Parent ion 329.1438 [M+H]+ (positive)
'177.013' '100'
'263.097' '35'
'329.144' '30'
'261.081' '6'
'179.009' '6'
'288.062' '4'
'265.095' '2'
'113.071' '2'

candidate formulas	C17H20N4OS (+2.3 ppm), C15H25N2O2PS (-2.8 ppm), C8H19F2N8O2P (+8.7 ppm), C15H30Cl2OS (-8.9 ppm); 49 CHNOPSFCl formulas within 10 ppm
formula	C17H20N4OS
fragments	263.097 C12H15N4OS+, 261.081 C12H13N4OS+, 177.013 C8H5N2OS+
smiles	C#CC(C)(C)N1CCN(C(=O)c2ccc(-c3cc[nH]n3)s2)CC1
name	1-(2-methylbut-3-yn-2-yl)-4-[5-(1H-pyrazol-3-yl)thiophene-2-carbonyl]piperazine
instrument	Bruker timsTOF Pro 2
collision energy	20 eV
ccs	181.9
